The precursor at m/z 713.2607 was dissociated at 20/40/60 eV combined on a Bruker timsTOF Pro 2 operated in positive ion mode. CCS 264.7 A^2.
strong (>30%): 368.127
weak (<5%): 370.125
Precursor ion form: [2M+Na]+
Exact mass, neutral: 345.1365
Neutral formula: C22H19NO3
Proposed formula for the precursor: C44H38N2NaO6+
